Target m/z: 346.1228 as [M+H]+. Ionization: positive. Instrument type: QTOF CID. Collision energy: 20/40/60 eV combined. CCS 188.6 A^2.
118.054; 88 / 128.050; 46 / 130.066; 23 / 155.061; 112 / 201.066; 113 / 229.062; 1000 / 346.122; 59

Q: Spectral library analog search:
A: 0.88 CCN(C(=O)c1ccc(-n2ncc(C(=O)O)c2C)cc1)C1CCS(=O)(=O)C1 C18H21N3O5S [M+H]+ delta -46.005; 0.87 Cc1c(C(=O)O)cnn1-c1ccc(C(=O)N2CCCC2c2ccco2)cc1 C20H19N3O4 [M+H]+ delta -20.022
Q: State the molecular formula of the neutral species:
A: C17H19N3O3S
Q: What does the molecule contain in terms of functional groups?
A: carboxylic acid, amide, thioether, benzene ring, pyrazole
Q: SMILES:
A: Cc1c(C(=O)O)cnn1-c1ccc(C(=O)N2CCSC(C)C2)cc1
